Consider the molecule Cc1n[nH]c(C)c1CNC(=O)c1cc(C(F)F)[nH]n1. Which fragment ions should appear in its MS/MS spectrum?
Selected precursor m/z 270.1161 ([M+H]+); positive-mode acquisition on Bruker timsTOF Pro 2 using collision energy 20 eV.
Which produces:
|m/z|rel_int|
|-----|-----|
|97.0766|15|
|109.0765|100|
|145.0212|5|
|174.0479|2|
|270.1167|34|
Collision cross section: 165.0
